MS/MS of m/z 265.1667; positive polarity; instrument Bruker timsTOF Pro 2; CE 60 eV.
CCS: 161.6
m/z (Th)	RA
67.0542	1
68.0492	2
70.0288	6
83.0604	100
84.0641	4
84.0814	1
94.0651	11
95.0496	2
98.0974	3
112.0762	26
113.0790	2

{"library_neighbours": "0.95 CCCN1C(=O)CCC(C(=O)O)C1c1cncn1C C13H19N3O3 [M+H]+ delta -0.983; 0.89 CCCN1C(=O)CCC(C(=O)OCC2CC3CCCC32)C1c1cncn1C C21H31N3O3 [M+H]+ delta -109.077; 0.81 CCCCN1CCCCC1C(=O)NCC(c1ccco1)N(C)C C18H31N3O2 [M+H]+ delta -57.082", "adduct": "[M+H]+", "formula": "C13H20N4O2", "precursor_ion": "C13H21N4O2+", "smiles": "c1ncn(C)c1C1C(C(N)=O)CCC(=O)N1CCC"}
